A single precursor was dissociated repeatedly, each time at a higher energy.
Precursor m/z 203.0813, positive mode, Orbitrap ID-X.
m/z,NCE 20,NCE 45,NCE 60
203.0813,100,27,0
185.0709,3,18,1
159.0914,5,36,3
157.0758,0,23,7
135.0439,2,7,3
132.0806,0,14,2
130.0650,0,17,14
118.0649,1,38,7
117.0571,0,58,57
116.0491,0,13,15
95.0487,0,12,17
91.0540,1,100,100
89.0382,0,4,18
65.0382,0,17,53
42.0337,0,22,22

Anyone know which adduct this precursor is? [M+H]+. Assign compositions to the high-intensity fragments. 185.0709 C11H9N2O+; 159.0914 C10H11N2+; 157.0758 C10H9N2+; 95.0487 C6H7O+; 89.0382 C7H5+. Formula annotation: C11H10N2O2. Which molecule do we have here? 3-(3-methyl-1H-pyrazol-1-yl)benzoic acid. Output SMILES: Cc1ccn(-c2cccc(C(=O)O)c2)n1.
